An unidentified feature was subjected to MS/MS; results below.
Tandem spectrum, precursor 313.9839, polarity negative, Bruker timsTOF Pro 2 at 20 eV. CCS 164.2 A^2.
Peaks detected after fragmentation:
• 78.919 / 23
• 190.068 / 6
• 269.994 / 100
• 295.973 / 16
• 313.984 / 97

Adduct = [M-H]-
Neutral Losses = H2O (water) to 295.973; CO2 (carbon dioxide) to 269.994
Diagnostic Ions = 78.919 = bromide
Formula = C12H11BrFNO3
Smiles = O=C(O)C1CC1C(=O)NCc1cc(F)cc(Br)c1
Name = 2-{[(3-bromo-5-fluorophenyl)methyl]carbamoyl}cyclopropane-1-carboxylic acid
